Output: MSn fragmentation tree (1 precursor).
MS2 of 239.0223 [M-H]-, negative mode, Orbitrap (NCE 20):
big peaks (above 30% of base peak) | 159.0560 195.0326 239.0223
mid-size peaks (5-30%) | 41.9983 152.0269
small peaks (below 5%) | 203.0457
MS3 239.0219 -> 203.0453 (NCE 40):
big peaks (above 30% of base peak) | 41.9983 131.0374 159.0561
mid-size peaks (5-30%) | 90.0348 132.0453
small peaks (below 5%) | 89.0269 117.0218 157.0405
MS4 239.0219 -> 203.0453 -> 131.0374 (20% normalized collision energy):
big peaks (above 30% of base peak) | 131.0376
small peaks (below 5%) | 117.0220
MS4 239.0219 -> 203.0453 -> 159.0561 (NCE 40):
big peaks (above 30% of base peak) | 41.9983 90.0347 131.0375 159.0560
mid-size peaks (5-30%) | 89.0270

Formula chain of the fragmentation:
C10H8ClN2O3- -(ClH)-> C10H7N2O3- -(C2H2NO2)-> C8H5NO-
C10H8ClN2O3- -(ClH)-> C10H7N2O3- -(CO2)-> C9H7N2O-
formula	C10H9ClN2O3
smiles	O=C(O)c1ccc(Cl)c(N2CCNC2=O)c1
